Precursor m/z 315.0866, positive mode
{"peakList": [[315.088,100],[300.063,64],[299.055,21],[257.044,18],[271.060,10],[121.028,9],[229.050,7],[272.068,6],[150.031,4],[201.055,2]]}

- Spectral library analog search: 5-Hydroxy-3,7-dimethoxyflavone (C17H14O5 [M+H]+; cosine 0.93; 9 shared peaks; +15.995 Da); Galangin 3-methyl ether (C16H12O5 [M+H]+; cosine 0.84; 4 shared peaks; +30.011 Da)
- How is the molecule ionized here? [M+H]+
- Identify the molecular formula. C17H14O6
- What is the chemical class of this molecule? Flavonoids
- Detected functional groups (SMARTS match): phenol, methoxy, benzene ring
- What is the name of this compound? Kumatakenin
- Enter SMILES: COc1cc(O)c2c(=O)c(OC)c(-c3ccc(O)cc3)oc2c1
- Organisms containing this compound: Glycyrrhiza glabra, Chiliadenus iphionoides, Glycyrrhiza aspera, Cistus laurifolius and others
- Which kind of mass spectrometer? Orbitrap ID-X
- Energy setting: merged NCE 20/45/60
